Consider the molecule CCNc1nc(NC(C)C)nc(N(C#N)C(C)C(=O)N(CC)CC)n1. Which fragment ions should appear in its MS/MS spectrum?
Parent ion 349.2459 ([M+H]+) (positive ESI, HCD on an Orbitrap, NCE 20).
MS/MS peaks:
strong (>30%): 276.157 [C12H18N7O+]
medium (5-30%): 222.146 [C9H16N7+] 306.240 [C15H28N7+] 349.246 [C16H29N8O+]
